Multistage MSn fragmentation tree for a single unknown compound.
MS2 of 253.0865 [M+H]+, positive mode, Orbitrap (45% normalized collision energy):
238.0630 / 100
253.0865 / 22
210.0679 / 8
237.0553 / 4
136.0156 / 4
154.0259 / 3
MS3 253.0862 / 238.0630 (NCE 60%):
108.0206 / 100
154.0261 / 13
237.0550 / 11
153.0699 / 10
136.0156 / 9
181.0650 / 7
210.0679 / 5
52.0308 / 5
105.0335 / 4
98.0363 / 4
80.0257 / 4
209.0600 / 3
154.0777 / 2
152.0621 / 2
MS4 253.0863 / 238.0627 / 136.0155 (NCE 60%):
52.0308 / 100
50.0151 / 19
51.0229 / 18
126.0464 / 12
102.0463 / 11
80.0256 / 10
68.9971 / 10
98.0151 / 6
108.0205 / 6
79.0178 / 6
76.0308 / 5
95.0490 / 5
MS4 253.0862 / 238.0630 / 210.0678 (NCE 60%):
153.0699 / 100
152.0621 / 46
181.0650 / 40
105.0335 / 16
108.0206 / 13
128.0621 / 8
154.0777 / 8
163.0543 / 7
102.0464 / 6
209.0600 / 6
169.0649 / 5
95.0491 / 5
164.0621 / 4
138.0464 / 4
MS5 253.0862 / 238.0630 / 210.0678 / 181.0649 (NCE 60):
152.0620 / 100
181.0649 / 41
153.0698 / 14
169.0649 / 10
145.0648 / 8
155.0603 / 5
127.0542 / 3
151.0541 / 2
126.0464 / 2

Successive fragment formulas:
C16H13O3+, minus CH3 gives C15H10O3+, minus CO gives C14H10O2+, minus CHO gives C13H9O+
formula	C16H12O3
class	O-methylated flavonoids
name	5-Methoxyflavone
smiles	COc1cccc2oc(-c3ccccc3)cc(=O)c12
